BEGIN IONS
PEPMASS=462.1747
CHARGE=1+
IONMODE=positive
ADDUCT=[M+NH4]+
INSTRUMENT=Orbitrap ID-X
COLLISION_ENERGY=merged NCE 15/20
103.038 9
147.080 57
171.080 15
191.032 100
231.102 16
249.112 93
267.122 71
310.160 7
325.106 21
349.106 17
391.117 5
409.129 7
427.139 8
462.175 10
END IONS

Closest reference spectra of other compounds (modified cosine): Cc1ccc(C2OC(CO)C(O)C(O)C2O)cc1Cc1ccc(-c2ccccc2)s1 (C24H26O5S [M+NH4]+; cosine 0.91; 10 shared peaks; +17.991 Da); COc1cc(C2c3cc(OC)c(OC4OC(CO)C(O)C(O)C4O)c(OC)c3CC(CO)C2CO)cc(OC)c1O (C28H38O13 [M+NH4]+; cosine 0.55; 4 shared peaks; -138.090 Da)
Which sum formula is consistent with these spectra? C24H25FO5S
Major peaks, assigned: 325.106 C20H18FOS+, 267.122 C14H19O5+, 249.112 C14H17O4+, 191.032 C11H8FS+, 147.080 C10H11O+
Compound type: Carbohydrates and carbohydrate conjugates
Present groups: alcohol, benzene ring, thiophene, aryl fluoride
Which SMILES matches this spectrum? Cc1ccc(C2OC(CO)C(O)C(O)C2O)cc1Cc1ccc(-c2ccc(F)cc2)s1
Best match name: Canagliflozin
